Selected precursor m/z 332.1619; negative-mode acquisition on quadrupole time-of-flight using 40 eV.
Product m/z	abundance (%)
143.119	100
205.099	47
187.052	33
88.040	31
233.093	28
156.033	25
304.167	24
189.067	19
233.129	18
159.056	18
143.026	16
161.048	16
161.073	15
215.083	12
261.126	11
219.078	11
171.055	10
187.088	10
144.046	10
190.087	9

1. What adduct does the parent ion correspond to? [M-H]-
2. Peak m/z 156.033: C9H4N2O-
3. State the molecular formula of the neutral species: C17H23N3O4
4. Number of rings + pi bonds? 8
5. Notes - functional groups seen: amide, lactam, benzene ring
6. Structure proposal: CC1Oc2c(cccc2C(=O)N(C)CC(=O)NC(C)(C)C)NC1=O
